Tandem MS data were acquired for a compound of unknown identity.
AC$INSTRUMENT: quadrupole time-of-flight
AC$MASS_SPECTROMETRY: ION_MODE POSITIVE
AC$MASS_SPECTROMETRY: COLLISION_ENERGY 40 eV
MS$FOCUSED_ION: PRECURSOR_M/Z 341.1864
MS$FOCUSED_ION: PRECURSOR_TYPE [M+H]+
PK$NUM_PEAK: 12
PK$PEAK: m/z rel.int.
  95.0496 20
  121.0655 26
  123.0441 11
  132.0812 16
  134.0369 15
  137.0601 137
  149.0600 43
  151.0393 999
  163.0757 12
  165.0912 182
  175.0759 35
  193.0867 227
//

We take [M+H]+, so the intact neutral weighs 341.1864 - 1.0073 = 340.1791 Da.
Of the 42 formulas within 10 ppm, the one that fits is C20H24N2O3 (+1.3 ppm, RDBE 10).
Given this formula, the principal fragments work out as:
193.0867 C11H13O3+, loss of C9H12N2
175.0759 C11H11O2+, loss of C9H14N2O
165.0912 C10H13O2+, loss of C10H12N2O
151.0393 C8H7O3+, loss of C12H18N2
149.0600 C9H9O2+, loss of C11H16N2O
137.0601 C8H9O2+, loss of C12H16N2O
The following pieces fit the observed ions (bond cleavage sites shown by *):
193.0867 *C(=O)c1ccc(OC)cc1OCCC
165.0912 *c1ccc(OC)cc1OCCC
151.0393 *Oc1cc(OC)ccc1C(*)=O
137.0601 *COc1cc(OC)ccc1*
This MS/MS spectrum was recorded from CCCOc1cc(OC)ccc1C(=O)NCC1(c2ccccn2)CC1, which has the formula C20H24N2O3.
